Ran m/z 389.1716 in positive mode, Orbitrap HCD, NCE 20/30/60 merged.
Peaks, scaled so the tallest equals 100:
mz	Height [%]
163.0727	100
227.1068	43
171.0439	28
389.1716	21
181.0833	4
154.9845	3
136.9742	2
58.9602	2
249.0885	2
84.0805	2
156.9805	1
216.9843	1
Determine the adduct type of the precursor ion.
[M+Na]+
Which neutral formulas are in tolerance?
C21H28F2OS (-1.4 ppm), C23H26O4 (-2.0 ppm), C16H31O7P (+4.5 ppm), C14H20F2N10 (-4.6 ppm); 32 CHNOPSFCl formulas within 5 ppm
Composition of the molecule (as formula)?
C23H26O4
SMILES:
CC1(C)CC(=O)C(C2C3=C(CC(C)(C)CC3=O)Oc3ccccc32)C(=O)C1
